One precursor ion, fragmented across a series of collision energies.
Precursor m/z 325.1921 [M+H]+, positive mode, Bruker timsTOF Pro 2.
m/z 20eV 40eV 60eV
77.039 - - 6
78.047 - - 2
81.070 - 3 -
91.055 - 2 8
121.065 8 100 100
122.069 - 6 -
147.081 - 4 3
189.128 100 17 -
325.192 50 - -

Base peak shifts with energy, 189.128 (C13H17O+) first, then 121.065 (C8H9O+) at the top of the ramp.
Which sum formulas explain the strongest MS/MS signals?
189.128 C13H17O+, 121.065 C8H9O+
State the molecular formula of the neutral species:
C20H24N2O2
What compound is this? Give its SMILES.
COc1ccc(C2(C(=O)NCc3ccccn3)CCCCC2)cc1
Assigned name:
1-(4-methoxyphenyl)-N-[(pyridin-2-yl)methyl]cyclohexane-1-carboxamide
